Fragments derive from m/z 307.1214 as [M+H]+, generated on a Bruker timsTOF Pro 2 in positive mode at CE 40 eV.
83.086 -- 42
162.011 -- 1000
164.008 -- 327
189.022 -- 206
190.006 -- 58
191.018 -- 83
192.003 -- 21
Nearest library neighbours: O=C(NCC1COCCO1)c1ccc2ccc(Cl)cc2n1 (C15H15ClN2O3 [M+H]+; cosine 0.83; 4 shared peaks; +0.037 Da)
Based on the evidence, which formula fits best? C16H19ClN2O2
What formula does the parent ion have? C16H20ClN2O2+
Top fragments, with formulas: 190.006 C10H5ClNO+; 189.022 C10H6ClN2+; 162.011 C9H5ClN+
Which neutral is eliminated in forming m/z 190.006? C6H15NO
What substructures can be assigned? amide; alcohol; benzene ring; pyridine; aryl chloride
SMILES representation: CC(C)CC(CO)NC(=O)c1cc(Cl)c2ccccc2n1
